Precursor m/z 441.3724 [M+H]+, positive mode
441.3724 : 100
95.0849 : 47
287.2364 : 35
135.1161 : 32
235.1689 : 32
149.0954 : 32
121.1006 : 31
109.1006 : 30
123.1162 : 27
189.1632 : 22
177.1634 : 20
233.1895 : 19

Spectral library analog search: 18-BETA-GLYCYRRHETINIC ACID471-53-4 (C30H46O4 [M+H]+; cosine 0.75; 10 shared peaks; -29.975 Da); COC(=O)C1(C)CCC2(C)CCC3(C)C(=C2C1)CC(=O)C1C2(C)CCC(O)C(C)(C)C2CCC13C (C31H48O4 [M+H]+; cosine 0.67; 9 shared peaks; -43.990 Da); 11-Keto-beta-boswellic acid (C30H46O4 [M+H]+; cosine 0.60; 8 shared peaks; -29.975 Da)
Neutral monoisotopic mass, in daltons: 440.3654
Which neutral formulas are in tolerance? C20H46F2N6O2 (+0.2 ppm), C30H48O2 (-0.7 ppm), C28H47F3 (+4.9 ppm); 8 CHNOPSFCl formulas within 5 ppm
Elemental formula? C30H48O2
Which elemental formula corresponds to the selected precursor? C30H49O2+
How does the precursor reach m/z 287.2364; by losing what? C10H18O
Contained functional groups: ketone; alcohol
Substance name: neoilexonol
Propose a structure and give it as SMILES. CC1CCC2(C)CCC3(C)C(=CC(=O)C4C5(C)CCC(O)C(C)(C)C5CCC43C)C2C1C
Biological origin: Ilex goshiensis, Ilex buergeri
Instrument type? Orbitrap ID-X
Energy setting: NCE 45
